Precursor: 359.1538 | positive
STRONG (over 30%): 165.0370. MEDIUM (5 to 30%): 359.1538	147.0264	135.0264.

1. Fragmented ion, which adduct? [M+H]+
2. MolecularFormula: C18H22N4O2S
3. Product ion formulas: 165.0370 C9H9OS+; 147.0264 C9H7S+; 135.0264 C8H7S+
4. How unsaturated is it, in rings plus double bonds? 10
5. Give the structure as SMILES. CCSc1ccccc1C(=O)N1CCC(n2cc(NC(C)=O)cn2)C1
6. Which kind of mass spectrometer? Orbitrap ID-X
7. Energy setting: 20% (normalized)
